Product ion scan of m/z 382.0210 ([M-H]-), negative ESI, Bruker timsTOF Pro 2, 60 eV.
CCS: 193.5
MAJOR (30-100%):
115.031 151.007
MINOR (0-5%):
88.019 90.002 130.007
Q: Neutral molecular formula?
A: C14H14ClN5O2S2
Q: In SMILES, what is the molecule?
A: c1cccc(Nc2nnc(SCC(=O)NC(=O)NCC=C)s2)c1Cl
